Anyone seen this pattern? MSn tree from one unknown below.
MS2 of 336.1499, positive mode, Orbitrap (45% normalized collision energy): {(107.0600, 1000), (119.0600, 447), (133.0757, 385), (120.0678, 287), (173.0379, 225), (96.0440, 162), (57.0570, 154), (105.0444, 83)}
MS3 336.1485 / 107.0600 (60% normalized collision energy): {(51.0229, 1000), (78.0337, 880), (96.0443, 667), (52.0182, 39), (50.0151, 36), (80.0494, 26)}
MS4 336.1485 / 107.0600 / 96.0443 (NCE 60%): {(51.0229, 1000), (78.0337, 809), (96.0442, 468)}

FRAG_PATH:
C15H22N5O2S+, minus C9H15N3O2S gives C6H7N2+
Q: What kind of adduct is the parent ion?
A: [M+H]+
Q: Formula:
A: C15H21N5O2S
Q: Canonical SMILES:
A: Cc1nn(C)c(C)c1S(=O)(=O)N(C)C1CN(c2ccccn2)C1
